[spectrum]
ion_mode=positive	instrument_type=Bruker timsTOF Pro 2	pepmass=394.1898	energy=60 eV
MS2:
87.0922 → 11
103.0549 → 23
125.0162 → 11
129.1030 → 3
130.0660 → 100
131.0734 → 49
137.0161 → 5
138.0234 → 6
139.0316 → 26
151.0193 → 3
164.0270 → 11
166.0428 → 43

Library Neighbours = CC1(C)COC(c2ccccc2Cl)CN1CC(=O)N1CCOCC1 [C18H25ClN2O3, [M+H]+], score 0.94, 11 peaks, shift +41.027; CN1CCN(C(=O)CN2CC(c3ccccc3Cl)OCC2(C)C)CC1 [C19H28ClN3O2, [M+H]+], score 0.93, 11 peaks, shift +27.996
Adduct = [M+H]+
Neutral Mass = 393.1819
Formula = C20H28ClN3O3
Smiles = CC(=O)N1CCN(C(=O)CN2CC(c3ccccc3Cl)OCC2(C)C)CC1
